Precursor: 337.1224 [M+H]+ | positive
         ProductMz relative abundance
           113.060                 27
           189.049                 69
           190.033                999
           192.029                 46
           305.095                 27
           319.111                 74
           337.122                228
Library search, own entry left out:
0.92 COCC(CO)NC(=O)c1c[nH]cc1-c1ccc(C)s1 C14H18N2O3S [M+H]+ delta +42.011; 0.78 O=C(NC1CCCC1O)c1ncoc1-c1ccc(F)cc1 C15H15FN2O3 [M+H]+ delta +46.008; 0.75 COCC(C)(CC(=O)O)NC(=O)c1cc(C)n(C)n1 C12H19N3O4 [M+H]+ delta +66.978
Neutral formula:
C16H20N2O4S
Precursor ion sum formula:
C16H21N2O4S+
Write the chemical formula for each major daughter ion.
319.111 C16H19N2O3S+, 190.033 C10H8NOS+, 189.049 C10H9N2S+
What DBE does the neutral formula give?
8
Give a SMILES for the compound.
COCC(C)(CC(=O)O)NC(=O)CCc1nc2ccccc2s1
MS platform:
Bruker timsTOF Pro 2
CE:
20 eV
Collision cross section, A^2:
177.5
